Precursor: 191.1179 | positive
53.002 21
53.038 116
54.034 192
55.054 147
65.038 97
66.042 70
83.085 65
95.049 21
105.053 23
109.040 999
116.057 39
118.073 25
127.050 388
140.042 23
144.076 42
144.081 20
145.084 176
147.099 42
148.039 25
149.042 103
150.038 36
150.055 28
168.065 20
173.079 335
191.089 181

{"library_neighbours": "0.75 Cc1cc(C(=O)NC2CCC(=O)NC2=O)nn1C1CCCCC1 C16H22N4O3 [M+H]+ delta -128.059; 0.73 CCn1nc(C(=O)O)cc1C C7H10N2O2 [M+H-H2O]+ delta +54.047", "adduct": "[M+H-H2O]+", "neutral_mass": "208.1212", "candidate_formulas": "C11H16N2O2 (+0.1 ppm), C6H17ClN6 (+4.2 ppm)", "formula": "C11H16N2O2", "smiles": "C1CCCC(n2nc(C(=O)O)cc2C)C1", "instrument": "Orbitrap ID-X, MSn scans merged into one pseudo-MS2", "collision_energy": "NCE 20/30/40/60 merged"}
